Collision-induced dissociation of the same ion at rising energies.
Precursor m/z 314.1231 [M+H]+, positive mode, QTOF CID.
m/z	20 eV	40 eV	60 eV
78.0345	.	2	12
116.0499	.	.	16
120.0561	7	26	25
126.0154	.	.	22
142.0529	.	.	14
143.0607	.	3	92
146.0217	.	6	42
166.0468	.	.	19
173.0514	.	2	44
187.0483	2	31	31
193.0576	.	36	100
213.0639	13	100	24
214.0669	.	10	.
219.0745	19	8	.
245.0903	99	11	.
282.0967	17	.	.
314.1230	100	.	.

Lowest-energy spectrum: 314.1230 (C13H15F3N5O+) on top. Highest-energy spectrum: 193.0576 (C10H7F2N2+) on top.
Can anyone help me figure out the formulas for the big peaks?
282.0967 C12H11F3N5+, 245.0903 C11H12F3N2O+, 219.0745 C9H10F3N2O+, 213.0639 C10H8F3N2+, 193.0576 C10H7F2N2+, 187.0483 C8H6F3N2+, 146.0217 C6H3F3N+, 143.0607 C9H7N2+
Q: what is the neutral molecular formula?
C13H14F3N5O
Propose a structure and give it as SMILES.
C1C(OC)CC(c2ncn[nH]2)N1c1cccc(C(F)(F)F)n1
